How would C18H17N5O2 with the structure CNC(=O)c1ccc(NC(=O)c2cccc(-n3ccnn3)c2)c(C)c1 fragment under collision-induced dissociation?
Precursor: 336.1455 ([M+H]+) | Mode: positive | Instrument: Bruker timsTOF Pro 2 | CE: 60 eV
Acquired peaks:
116.050, 100
89.039, 50
75.023, 38
144.045, 15
77.039, 7
91.054, 7
169.053, 6
104.026, 6
